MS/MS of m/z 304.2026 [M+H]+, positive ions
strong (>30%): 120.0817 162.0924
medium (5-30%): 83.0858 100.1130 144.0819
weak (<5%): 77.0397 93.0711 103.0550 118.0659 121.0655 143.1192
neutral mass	303.1947
candidate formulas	C10H25N9S (-0.1 ppm), C17H25N3O2 (+2.1 ppm), C15H30NO3P (-3.3 ppm), C12H25F4N3O (+6.4 ppm), C10H22FN9O (+7.2 ppm); 10 CHNOPSFCl formulas within 10 ppm
formula	C17H25N3O2
fragments	162.0924 C10H12NO+, 120.0817 C8H10N+, 83.0858 C6H11+
smiles	CC(=O)Nc1cccc(C(C)NC(=O)NC2CCCCC2)c1
instrument	Bruker timsTOF Pro 2
collision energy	40 eV
ccs	173.6
